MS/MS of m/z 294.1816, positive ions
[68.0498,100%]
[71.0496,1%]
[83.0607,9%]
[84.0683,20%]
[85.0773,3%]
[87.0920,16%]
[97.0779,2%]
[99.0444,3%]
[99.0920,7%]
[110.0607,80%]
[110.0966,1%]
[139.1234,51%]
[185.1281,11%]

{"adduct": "[M+H]+", "candidate_formulas": "C15H23N3O3 (+1.3 ppm), C12H24FN3O4 (-2.6 ppm), C9H24N7O2P (+4.8 ppm), C14H28ClNO3 (-4.9 ppm), C8H20FN9O2 (+6.6 ppm); 13 CHNOPSFCl formulas within 10 ppm", "formula": "C15H23N3O3", "fragments": "139.1234 C8H15N2+; 110.0607 C6H8NO+; 68.0498 C4H6N+", "smiles": "C1CC1C(C(=O)O)N1CCN(Cc2c(C)noc2C)CC1", "instrument": "Bruker timsTOF Pro 2", "collision_energy": "40 eV", "ccs": "171.8"}
